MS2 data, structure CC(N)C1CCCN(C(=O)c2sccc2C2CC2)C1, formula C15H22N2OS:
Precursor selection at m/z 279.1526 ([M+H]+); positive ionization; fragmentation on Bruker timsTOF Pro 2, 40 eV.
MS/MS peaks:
# BIG PEAKS (30-100%)
123.027
# MID-SIZE PEAKS (5-30%)
79.055, 151.022
# SMALL PEAKS (0-5%)
77.039
CCS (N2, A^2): 164.9
